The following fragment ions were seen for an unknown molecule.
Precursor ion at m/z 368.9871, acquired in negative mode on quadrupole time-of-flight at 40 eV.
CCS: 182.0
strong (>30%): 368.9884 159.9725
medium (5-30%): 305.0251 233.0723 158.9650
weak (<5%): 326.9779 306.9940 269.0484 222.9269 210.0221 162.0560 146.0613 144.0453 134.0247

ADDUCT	[M-H]-
FORMULA	C15H12Cl2N2O3S
SMILES	O=C1CCc2cc(S(=O)(=O)Nc3ccc(Cl)c(Cl)c3)ccc2N1
